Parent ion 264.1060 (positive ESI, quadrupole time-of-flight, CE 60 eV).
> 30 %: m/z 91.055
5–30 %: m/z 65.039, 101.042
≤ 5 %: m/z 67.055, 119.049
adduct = [M+H]+
neutral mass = 263.0980
formula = C14H17NO2S
fragments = 119.049 C8H7O+; 101.042 C5H9S+; 91.055 C7H7+; 65.039 C5H5+
diagnostic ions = 91.055 = benzyl/tropylium
smiles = O=C(NCC1CCSC1)C1Cc2ccccc2O1
